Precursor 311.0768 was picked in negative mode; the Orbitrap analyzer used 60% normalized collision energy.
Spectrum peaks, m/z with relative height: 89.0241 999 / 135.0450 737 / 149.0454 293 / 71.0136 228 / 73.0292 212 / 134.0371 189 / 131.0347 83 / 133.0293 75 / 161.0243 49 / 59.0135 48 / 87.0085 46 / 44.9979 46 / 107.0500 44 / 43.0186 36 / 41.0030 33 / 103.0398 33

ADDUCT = [M-H]-
NEUTRAL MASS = 312.0845
PRECURSOR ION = C14H15O8-
FRAGMENTS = 149.0454 C5H9O5-, 135.0450 C8H7O2-, 134.0371 C8H6O2-, 133.0293 C8H5O2-, 131.0347 C5H7O4-, 89.0241 C3H5O3-, 73.0292 C3H5O2-, 71.0136 C3H3O2-
NEUTRAL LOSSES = C9H6O3 (a caffeoyl unit) to 149.0454
DIAGNOSTIC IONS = 59.0135 = acetate or sugar cross-ring ion
FORMULA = C14H16O8
RDBE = 7
CLASS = Cinnamic acids and derivatives / Hydroxycinnamic acids and derivatives
NP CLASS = Shikimates and Phenylpropanoids / Phenylpropanoids (C6-C3) / Cinnamic acids and derivatives
GROUPS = carboxylic acid, ester, phenol, alcohol, benzene ring
NAME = 4-[(E)-3-(3,4-dihydroxyphenyl)prop-2-enoyl]oxy-2,3-dihydroxy-2-methylbutanoic acid
SMILES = CC(O)(C(=O)O)C(O)COC(=O)C=Cc1ccc(O)c(O)c1
